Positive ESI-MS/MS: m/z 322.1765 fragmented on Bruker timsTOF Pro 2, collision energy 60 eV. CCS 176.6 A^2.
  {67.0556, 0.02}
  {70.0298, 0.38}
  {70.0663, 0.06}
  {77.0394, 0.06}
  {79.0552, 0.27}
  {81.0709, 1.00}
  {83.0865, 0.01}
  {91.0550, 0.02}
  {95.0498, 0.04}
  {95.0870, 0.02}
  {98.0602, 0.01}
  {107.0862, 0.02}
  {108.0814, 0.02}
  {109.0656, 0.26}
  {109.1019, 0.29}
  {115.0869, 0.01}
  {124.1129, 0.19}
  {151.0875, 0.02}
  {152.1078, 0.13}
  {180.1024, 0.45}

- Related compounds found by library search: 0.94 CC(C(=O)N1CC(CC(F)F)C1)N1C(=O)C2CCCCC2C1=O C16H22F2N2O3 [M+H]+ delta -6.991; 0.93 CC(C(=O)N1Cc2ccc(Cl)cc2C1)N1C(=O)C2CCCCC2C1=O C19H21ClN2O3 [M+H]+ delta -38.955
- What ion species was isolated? [M+H]+
- Give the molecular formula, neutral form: C16H23N3O4
- Putative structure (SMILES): CC(C(=O)NC1CCCNC1=O)N1C(=O)C2CCCCC2C1=O
